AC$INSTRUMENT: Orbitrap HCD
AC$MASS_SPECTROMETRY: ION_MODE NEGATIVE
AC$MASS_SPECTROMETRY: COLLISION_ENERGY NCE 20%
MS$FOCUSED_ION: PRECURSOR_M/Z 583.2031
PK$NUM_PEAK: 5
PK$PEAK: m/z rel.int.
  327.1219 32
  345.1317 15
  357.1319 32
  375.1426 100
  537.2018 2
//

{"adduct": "[M+HCOO]-", "neutral_mass": "538.2050", "formula": "C26H34O12", "rdbe": "10", "smiles": "COc1cc(C(O)C2COC(c3ccc(OC4OC(CO)C(O)C(O)C4O)c(OC)c3)C2CO)ccc1O", "name": "challenge-125"}
